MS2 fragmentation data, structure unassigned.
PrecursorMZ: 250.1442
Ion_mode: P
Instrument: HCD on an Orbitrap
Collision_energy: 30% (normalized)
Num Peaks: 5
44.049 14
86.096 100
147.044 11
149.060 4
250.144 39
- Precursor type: [M+H]+
- Uncharged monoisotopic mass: 249.1365
- Molecular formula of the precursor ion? C14H20NO3+
- Write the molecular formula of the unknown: C14H19NO3
- Write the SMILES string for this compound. CCCN1CCOC2c3cc(O)ccc3OCC21
